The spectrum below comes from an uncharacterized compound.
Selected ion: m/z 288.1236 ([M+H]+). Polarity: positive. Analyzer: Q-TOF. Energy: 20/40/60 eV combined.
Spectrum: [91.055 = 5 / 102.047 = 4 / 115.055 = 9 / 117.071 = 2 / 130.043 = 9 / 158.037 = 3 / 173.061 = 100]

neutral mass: 287.1158
precursor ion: C16H18NO4+
fragments: 173.061 C11H9O2+, 130.043 C9H6O+, 115.055 C9H7+, 102.047 C8H6+, 91.055 C7H7+
diagnostic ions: 91.055 = benzyl/tropylium
formula: C16H17NO4
rdbe: 9
groups: lactone; amide; benzene ring; furan
smiles: CCc1ccc2occ(C(=O)NC3CC(C)OC3=O)c2c1
